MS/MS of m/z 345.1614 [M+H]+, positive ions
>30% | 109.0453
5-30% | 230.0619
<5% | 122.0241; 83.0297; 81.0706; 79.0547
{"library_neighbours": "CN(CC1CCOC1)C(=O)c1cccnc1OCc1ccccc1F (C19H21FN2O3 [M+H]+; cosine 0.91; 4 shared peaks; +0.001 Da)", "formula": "C19H21FN2O3", "fragments": "230.0619 C13H9FNO2+; 109.0453 C7H6F+; 81.0706 C6H9+", "diagnostic_ions": "109.0453 = fluorobenzyl", "smiles": "O=C(NC1CCCOCC1)c1cccnc1OCc1ccccc1F", "instrument": "Bruker timsTOF Pro 2", "collision_energy": "40 eV", "ccs": "176.5"}
